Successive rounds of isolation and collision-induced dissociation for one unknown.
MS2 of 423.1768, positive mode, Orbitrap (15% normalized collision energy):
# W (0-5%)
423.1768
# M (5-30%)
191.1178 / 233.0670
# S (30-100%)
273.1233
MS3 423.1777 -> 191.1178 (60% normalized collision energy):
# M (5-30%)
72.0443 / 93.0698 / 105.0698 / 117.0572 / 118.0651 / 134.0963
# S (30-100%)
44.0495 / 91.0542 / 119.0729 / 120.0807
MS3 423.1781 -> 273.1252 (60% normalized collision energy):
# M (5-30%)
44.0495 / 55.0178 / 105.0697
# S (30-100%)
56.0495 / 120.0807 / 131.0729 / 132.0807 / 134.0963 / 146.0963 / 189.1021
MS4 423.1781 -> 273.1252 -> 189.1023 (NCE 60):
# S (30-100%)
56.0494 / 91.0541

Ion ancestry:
C21H23N6O4+ -(C10H8N4O3)-> C11H15N2O+
C21H23N6O4+ -(C6H6N4O)-> C15H17N2O3+ -(C4H4O2)-> C11H13N2O+
Adduct: [M+H]+
Neutral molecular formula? C21H22N6O4
Candidate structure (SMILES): Cc1ccc(N2CCN(C(=O)CCC(=O)Nc3ccc4[nH]c(=O)[nH]c4n3)CC2=O)cc1
